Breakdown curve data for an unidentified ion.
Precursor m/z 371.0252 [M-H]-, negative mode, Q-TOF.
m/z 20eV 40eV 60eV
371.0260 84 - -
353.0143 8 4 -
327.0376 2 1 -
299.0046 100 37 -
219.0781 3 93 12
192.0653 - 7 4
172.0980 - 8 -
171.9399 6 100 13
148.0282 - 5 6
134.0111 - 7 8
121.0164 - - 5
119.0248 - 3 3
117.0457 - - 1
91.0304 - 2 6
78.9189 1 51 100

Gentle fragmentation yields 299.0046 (C11H12BrN2O3-) as the main ion, while stronger fragmentation makes 78.9189 (Br-) the main ion.
1. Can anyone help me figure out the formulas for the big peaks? 299.0046 C11H12BrN2O3-; 219.0781 C11H11N2O3-; 171.9399 C5H3BrNO-; 78.9189 Br-
2. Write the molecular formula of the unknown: C14H17BrN2O5
3. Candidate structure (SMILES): O=C(O)CCN(CC1CCCO1)C(=O)c1c[nH]c(=O)c(Br)c1
